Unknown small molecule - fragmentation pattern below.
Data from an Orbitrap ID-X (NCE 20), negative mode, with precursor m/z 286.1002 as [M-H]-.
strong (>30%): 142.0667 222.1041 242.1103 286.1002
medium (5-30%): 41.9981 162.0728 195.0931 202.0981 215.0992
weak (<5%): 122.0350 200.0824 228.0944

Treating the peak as [M-H]- leaves a neutral of 286.1002 + 1.0073 = 287.1075 Da.
Candidate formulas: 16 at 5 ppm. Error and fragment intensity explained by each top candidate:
C12H15F2N3O3 -2.3 ppm, 99%
C13H19FNO3P -4.1 ppm, 89%
C14H19ClFNO2 -4.7 ppm, 89%
Peak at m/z 202.0981: consistent with C11H12N3O- from C12H15F2N3O3, impossible for C13H19FNO3P.
C12H15F2N3O3 is favoured by the fragmentation data (-2.3 ppm; RDBE 6).
Top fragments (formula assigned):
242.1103 C11H14F2N3O-, loss of carbon dioxide (CO2)
228.0944 C10H12F2N3O-, loss of C2H2O2
222.1041 C11H13FN3O-, loss of CHFO2
202.0981 C11H12N3O-, loss of CH2F2O2
195.0931 C10H12FN2O-, loss of C2H2FNO2
122.0350 C5H4N3O-, loss of C7H10F2O2
41.9981 CNO-, loss of C11H14F2N2O2; cyanate
Cleavage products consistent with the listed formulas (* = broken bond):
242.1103 *Cn1cc(NC(=O)C2CCC(F)(F)CC2)cn1
228.0944 *n1cc(NC(=O)C2CCC(F)(F)CC2)cn1
The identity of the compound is O=C(O)Cn1cc(NC(=O)C2CCC(F)(F)CC2)cn1, formula C12H15F2N3O3.
